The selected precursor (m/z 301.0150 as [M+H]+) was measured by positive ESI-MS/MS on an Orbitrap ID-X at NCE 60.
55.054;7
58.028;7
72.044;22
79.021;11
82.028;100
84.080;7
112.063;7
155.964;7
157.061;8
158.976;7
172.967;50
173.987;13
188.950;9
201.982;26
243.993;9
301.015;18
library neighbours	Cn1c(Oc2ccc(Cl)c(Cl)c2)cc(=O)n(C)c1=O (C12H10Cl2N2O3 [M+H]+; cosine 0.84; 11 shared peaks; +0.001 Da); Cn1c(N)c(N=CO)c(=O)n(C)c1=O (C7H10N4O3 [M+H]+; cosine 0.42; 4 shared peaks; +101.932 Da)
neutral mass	300.0068
candidate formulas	C11HF5N4O (+2.2 ppm), C9H13ClO7S (+2.2 ppm), C12H10Cl2N2O3 (+2.9 ppm), C11H10ClN2O4P (+3.5 ppm); 35 CHNOPSFCl formulas within 5 ppm
formula	C12H10Cl2N2O3
fragments	157.061 C6H9N2O3+, 112.063 C5H8N2O+
rdbe	8
smiles	Clc1cccc(Oc2cc(=O)n(C)c(=O)n2C)c1Cl
